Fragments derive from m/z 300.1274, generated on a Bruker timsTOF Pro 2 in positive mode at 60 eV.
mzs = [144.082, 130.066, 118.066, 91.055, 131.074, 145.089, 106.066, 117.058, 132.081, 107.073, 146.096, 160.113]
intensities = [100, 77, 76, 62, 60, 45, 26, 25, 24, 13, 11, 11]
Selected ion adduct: [M+H]+
Candidate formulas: C14H21NO4S (+3.3 ppm), C12H18FN5OS (-5.0 ppm), C7H16ClF2N9 (+5.3 ppm); 27 CHNOPSFCl formulas within 10 ppm
Molecular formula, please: C14H21NO4S
Give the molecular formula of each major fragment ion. 144.082 C10H10N+, 130.066 C9H8N+, 118.066 C8H8N+
Give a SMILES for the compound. O=C(CC(C)CNc1ccccc1CS(C)(=O)=O)OC
